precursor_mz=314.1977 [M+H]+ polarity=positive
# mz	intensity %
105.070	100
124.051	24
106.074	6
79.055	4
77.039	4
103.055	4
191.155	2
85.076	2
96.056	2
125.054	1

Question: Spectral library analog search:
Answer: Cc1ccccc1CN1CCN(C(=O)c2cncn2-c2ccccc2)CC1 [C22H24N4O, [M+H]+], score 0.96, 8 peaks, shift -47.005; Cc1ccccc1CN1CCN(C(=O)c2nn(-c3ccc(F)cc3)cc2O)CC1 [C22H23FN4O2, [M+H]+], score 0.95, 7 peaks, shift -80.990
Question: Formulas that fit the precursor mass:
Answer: C9H25ClFN9 (-0.4 ppm), C17H23N5O (+0.5 ppm), C14H24FN5O2 (-3.1 ppm), C13H29ClFN3O2 (-9.0 ppm); 18 CHNOPSFCl formulas within 10 ppm
Question: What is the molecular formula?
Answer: C17H23N5O
Question: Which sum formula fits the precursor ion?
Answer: C17H24N5O+
Question: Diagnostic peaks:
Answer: 77.039 = phenyl
Question: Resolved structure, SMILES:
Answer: Cc1ccccc1CN1CCN(C(=O)Nc2ccnn2C)CC1
Question: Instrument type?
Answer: Bruker timsTOF Pro 2
Question: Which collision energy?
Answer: 40 eV
Question: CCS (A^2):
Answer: 178.6
